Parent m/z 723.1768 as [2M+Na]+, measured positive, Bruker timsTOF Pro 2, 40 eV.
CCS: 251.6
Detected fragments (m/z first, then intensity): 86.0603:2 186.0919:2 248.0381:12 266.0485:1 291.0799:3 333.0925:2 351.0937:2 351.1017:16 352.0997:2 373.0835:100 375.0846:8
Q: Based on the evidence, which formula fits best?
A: C16H18N2O5S
Q: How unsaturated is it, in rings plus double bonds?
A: 9
Q: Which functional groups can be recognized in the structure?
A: carboxylic acid; amide; sulfonamide; benzene ring
Q: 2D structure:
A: CC(=O)Nc1ccc(S(=O)(=O)N(C)CCC(=O)O)c2ccccc12
Q: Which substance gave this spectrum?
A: 3-(N-methyl-4-acetamidonaphthalene-1-sulfonamido)propanoic acid
